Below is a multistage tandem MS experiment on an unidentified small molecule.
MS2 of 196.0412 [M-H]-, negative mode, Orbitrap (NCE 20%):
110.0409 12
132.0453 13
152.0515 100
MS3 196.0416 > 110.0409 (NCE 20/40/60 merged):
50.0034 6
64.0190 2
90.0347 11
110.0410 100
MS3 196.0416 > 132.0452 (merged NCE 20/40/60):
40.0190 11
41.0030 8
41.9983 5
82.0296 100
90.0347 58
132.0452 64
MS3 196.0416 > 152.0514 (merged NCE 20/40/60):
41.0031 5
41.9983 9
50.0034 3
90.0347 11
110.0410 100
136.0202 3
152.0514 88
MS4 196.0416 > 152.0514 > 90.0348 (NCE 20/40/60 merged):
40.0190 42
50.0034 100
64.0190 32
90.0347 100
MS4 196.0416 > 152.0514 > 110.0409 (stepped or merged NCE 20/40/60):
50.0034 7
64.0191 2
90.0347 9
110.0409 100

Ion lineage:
C9H7FNO3- -(C3H2O3)-> C6H5FN-
C9H7FNO3- -(CHFO2)-> C8H6NO-
C9H7FNO3- -(CO2)-> C8H7FNO- -(C2H3FO)-> C6H4N-
C9H7FNO3- -(CO2)-> C8H7FNO- -(C2H2O)-> C6H5FN-
FORMULA: C9H8FNO3
SMILES: CC(=O)Nc1ccc(F)c(C(=O)O)c1
NAME: 5-acetamido-2-fluorobenzoic acid
